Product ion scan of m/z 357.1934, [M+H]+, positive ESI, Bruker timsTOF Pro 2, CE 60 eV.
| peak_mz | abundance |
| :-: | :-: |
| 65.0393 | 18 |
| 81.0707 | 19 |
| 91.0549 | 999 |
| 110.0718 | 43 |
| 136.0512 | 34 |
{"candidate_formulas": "C18H29ClN2O3 (-1.5 ppm), C19H24N4O3 (+3.6 ppm), C13H25N8O2P (+6.5 ppm); 49 CHNOPSFCl formulas within 10 ppm", "formula": "C19H24N4O3", "fragments": "136.0512 C6H6N3O+; 110.0718 C5H8N3+; 91.0549 C7H7+", "diagnostic_ions": "91.0549 = benzyl/tropylium", "smiles": "Cc1cc(NC(=O)NC2CCC(C(=O)O)CC2)n(Cc2ccccc2)n1"}
